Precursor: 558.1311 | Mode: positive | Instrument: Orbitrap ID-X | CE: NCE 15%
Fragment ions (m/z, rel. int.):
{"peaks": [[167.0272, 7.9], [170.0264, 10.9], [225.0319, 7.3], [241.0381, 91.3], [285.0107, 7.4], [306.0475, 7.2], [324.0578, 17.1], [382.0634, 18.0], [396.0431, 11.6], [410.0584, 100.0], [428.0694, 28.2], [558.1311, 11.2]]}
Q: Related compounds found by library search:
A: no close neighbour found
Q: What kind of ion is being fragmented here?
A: [M+H]+
Q: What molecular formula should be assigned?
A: C21H27N5O9S2
Q: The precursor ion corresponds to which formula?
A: C21H28N5O9S2+
Q: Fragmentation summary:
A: 428.0694 C15H18N5O6S2+, 410.0584 C15H16N5O5S2+, 396.0431 C14H14N5O5S2+
Q: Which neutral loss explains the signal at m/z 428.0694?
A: C6H10O3
Q: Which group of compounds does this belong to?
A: Lactams / Beta lactams
Q: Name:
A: cefpodoxime proxetil
Q: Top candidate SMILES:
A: C1(NC(=O)C(=NOC)c2csc(N)n2)C(=O)N2C(C(=O)OC(C)OC(=O)OC(C)C)=C(COC)CSC12
